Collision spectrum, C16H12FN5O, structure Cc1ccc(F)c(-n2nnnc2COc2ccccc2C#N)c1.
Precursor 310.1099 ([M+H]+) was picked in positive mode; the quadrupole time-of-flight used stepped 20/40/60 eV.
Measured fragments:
[
267.0938 ; intensité 620,
164.0754 ; intensité 999,
163.0678 ; intensité 721,
149.0600 ; intensité 497,
132.0454 ; intensité 685 <C8H6NO+>,
104.0504 ; intensité 222,
102.0347 ; intensité 466,
77.0393 ; intensité 156
]
Ion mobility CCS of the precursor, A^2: 168.3
